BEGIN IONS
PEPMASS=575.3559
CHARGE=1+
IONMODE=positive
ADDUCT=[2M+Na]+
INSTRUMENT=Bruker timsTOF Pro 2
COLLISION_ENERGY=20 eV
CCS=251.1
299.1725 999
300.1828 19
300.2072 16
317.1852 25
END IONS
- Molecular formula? C16H24N2O2
- Which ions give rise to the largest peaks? 299.1725 C16H24N2NaO2+
